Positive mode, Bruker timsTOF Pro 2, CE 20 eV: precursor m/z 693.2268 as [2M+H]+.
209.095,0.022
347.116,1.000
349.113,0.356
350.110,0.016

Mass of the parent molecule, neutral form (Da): 346.1084. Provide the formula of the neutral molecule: C18H19ClN2O3. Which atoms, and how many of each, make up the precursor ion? C36H39Cl2N4O6+. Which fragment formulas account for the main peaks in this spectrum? 347.116 C18H20ClN2O3+. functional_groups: amide, benzene ring, aryl chloride. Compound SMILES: CNC(=O)c1ccc(OCC(=O)NC(C)c2ccccc2Cl)cc1.
